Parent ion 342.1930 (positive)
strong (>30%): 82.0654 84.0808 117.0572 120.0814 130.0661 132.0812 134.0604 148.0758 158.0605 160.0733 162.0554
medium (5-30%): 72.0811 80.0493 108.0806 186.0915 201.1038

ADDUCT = [M+H]+
FORMULA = C18H23N5O2
SMILES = Cc1c(C(=O)Nc2ccc3c(c2)CCCO3)nnn1C1CCNCC1
INSTRUMENT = Bruker timsTOF Pro 2
COLLISION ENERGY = 60 eV
CCS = 200.3
